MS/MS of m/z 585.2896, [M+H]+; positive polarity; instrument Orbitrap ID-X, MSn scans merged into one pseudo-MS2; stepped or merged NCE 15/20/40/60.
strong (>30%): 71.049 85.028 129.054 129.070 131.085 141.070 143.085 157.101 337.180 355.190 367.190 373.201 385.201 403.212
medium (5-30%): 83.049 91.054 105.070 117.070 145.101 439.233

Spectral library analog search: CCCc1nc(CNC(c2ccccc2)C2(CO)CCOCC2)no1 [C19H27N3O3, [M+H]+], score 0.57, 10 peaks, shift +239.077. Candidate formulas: C18H46ClFN10O4S2 (+1.0 ppm), C29H44O12 (-1.6 ppm), C20H38F2N10O8 (-3.2 ppm), C25H39F2N8O4P (+4.0 ppm); 222 CHNOPSFCl formulas within 5 ppm. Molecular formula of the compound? C29H44O12. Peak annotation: 403.212 C23H31O6+; 385.201 C23H29O5+; 157.101 C12H13+; 143.085 C11H11+; 141.070 C11H9+; 129.070 C10H9+; 129.054 C6H9O3+; 71.049 C4H7O+. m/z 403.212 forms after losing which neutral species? C6H14O6. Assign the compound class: Lipids and lipid-like molecules > Steroids and steroid derivatives > Steroid lactones. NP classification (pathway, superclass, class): Terpenoids; Steroids. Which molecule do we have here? ouabain. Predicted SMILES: CC1OC(OC2CC(O)C3(CO)C4C(O)CC5(C)C(C6=CC(=O)OC6)CCC5(O)C4CCC3(O)C2)C(O)C(O)C1O. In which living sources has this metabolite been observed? Strophanthus kombe, Strophanthus gratus and others.
